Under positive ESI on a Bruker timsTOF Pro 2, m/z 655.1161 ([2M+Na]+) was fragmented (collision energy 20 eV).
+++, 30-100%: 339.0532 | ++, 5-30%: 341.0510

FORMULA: C14H12N4O3S
